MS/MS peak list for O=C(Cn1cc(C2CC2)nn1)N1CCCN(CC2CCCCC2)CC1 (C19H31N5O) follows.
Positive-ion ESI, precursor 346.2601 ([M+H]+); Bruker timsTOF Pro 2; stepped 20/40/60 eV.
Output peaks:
small (up to 5%):
98.0841 [C5H10N2+] / 154.1595 [C10H20N+] / 155.1183 [C8H15N2O+] / 169.1707 [C10H21N2+] / 179.1183 [C10H15N2O+] / 205.1341
medium (5 to 30%):
94.0657 [C6H8N+] / 96.0813 [C6H10N+] / 111.0920 [C6H11N2+] / 112.0764 [C6H10NO+] / 140.1437 [C9H18N+] / 152.1438 [C10H18N+] / 193.1705 [C12H21N2+] / 194.1776 [C12H22N2+] / 195.1858 [C12H23N2+] / 235.1810 [C14H23N2O+] / 290.2234
large (over 30%):
197.2018 [C12H25N2+] / 318.2548 / 346.2612 [C19H32N5O+]
Ion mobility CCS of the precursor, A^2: 183.0
